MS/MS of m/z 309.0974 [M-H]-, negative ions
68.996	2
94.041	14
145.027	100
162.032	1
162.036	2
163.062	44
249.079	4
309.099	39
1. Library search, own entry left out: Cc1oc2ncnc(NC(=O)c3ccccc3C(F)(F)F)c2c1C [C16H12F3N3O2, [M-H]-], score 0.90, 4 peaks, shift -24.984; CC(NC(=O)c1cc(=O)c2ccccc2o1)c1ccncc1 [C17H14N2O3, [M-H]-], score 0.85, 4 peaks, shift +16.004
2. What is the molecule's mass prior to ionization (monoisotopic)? 310.1041
3. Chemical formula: C14H13F3N4O
4. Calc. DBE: 9
5. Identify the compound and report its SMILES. O=C(NCCNc1cnccn1)c1ccccc1C(F)(F)F
6. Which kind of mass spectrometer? Bruker timsTOF Pro 2
7. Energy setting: 20/40/60 eV combined
8. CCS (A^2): 165.3
